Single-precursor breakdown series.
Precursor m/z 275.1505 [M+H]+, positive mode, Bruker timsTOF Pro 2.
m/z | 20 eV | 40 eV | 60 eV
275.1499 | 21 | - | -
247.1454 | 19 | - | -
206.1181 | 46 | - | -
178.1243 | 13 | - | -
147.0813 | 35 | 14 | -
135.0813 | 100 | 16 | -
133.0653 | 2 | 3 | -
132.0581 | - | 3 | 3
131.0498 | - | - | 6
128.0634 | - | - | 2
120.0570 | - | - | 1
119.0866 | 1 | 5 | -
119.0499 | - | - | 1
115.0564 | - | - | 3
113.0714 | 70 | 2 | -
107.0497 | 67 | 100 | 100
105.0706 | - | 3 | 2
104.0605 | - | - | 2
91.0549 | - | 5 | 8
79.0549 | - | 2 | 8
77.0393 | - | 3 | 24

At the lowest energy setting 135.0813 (C9H11O+) is the base peak; at the highest, 107.0497 (C7H7O+) is.
Fragments	206.1181 C12H16NO2+; 178.1243 C11H16NO+; 147.0813 C10H11O+; 135.0813 C9H11O+; 107.0497 C7H7O+; 77.0393 C6H5+
Formula	C14H18N4O2
Smiles	CC(Cc1ccc(O)cc1)N(C)C(=O)Cn1ccnn1
